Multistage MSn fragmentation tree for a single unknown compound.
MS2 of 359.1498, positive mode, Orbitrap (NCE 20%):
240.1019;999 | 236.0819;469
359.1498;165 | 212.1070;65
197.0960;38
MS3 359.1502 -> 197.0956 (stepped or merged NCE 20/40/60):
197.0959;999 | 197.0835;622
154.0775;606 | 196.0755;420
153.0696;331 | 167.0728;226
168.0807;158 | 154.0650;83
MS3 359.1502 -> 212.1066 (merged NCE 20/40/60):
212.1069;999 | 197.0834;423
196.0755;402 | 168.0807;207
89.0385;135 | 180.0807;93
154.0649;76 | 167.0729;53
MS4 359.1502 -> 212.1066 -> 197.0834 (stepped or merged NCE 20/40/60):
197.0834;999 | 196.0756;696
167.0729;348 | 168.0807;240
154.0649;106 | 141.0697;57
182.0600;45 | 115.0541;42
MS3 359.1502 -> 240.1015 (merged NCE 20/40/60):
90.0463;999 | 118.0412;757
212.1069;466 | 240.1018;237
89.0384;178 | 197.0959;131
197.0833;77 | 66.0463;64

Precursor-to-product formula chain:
C21H19N4O2+ -(C7H5N3O)-> C14H14NO+ -(CH3)-> C13H11NO+
C21H19N4O2+ -(C6H5N3)-> C15H14NO2+
Question: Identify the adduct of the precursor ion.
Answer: [M+H]+
Question: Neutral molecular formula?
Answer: C21H18N4O2
Question: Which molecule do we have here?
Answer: 4-(1H-1,2,3-benzotriazol-1-ylmethyl)-N-(2-methoxyphenyl)benzamide
Question: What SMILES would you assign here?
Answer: COc1ccccc1NC(=O)c1ccc(Cn2nnc3ccccc32)cc1
